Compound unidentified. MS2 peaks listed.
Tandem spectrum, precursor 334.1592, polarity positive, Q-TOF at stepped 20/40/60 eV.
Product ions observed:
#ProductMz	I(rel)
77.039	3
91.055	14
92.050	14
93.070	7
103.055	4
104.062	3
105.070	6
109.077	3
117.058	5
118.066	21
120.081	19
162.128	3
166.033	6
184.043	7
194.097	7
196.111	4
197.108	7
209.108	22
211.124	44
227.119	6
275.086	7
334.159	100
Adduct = [M+H]+
Precursor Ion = C17H24N3O2S+
Diagnostic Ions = 91.055 = benzyl/tropylium
Formula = C17H23N3O2S
Groups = aniline nitrogen, sulfonamide, benzene ring, pyridine
Smiles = Cc1cccc(NCc2ccccc2CS(=O)(=O)NC(C)C)n1
